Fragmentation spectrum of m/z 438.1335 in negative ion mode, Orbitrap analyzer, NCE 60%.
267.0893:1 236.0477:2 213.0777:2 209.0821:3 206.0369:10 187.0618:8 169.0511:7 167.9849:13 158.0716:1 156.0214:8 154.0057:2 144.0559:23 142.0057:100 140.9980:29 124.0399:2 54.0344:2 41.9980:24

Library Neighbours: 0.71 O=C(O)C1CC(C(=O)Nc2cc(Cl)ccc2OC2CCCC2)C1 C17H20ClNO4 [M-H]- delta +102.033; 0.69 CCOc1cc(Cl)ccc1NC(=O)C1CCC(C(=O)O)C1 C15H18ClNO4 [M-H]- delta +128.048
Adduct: [M-H]-
Neutral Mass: 439.1411
Candidate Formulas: C21H22N5O4P (-0.4 ppm), C22H22ClN5O3 (-0.8 ppm), C31H21NS (+3.0 ppm), C19H22FN3O8 (+3.8 ppm); 111 CHNOPSFCl formulas within 5 ppm
Formula: C22H22ClN5O3
Fragments: 187.0618 C9H7N4O-; 156.0214 C7H7ClNO-; 41.9980 CNO-
Name: N-(5-CHLORO-2-METHOXYPHENYL)-1-[5-(PYRIDIN-2-YL)-1H-PYRAZOLE-3-CARBONYL]PIPERIDINE-3-CARBOXAMIDE
Smiles: COc1ccc(Cl)cc1NC(=O)C1CCCN(C(=O)c2cc(-c3ccccn3)n[nH]2)C1
